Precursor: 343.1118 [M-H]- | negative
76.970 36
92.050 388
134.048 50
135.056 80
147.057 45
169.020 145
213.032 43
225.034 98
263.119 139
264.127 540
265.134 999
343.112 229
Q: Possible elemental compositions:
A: C10H24N4O5S2 (+0.8 ppm), C18H20N2O3S (-1.1 ppm), C13H21ClN6OS (+1.4 ppm), C18H17F5O (-2.6 ppm), C15H18F6O2 (-5.9 ppm); 83 CHNOPSFCl formulas within 10 ppm
Q: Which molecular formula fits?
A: C18H20N2O3S
Q: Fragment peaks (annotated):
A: 265.134 C17H17N2O-, 264.127 C17H16N2O-, 92.050 C6H6N-
Q: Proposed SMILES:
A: S(C)(=O)(=O)Nc1ccc(C(=O)NCC2(c3ccccc3)CC2)cc1
Q: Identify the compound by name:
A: 4-methanesulfonamido-N-[(1-phenylcyclopropyl)methyl]benzamide
Q: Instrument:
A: Bruker timsTOF Pro 2
Q: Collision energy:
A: 40 eV
Q: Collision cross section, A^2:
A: 204.3
